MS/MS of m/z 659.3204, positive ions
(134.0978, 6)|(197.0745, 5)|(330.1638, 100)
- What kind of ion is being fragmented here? [2M+H]+
- Deduce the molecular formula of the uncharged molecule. C18H23N3OS
- Fragment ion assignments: 330.1638 C18H24N3OS+; 197.0745 C9H13N2OS+; 134.0978 C9H12N+
- What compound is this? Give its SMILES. Cc1ccc(C(C)(C)NC(=O)c2sc(CC3CC3)nc2C)cn1
- Library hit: 2-(cyclopropylmethyl)-4-methyl-N-[2-(6-methylpyridin-3-yl)propan-2-yl]-1,3-thiazole-5-carboxamide
- Instrument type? Bruker timsTOF Pro 2
- Which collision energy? 20/40/60 eV combined
- CCS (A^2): 252.2
